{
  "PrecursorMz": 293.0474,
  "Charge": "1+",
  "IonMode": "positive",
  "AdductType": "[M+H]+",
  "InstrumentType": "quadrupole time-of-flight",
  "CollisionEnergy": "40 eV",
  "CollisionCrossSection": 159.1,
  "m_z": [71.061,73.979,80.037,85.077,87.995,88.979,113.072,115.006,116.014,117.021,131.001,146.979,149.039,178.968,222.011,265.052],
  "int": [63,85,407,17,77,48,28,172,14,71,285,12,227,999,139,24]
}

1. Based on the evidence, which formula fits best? C9H13ClN4O3S
2. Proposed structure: CC1C(=O)NCCN1S(=O)(=O)c1c(Cl)cnn1C
